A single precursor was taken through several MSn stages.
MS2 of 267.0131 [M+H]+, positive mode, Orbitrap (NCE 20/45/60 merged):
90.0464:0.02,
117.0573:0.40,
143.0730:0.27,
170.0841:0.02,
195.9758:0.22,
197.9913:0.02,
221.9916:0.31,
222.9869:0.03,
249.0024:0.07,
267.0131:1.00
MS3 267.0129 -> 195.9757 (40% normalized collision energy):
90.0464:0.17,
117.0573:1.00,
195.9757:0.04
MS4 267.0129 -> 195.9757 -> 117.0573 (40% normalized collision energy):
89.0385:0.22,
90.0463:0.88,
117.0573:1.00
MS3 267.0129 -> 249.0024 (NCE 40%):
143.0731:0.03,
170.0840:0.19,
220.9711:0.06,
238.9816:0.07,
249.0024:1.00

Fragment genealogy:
C11H12BrN2O+ -(C3H5NO)-> C8H7BrN+ -(Br)-> C8H7N+
C11H12BrN2O+ -(H2O)-> C11H10BrN2+
{"formula": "C11H11BrN2O", "smiles": "CC1=NC(C)C(=O)Nc2cc(Br)ccc21"}
